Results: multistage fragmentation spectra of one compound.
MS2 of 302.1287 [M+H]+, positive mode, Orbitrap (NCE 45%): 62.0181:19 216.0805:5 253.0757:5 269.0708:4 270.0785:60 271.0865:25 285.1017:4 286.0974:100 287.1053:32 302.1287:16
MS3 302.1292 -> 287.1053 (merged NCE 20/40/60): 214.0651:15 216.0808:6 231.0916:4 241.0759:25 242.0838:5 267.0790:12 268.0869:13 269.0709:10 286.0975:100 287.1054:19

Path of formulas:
C19H16N3O+ -(CH3)-> C18H13N3O+
Q: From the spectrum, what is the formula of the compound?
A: C19H15N3O
Q: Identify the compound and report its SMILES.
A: COc1nc(N)c(C#N)c(-c2ccccc2)c1-c1ccccc1
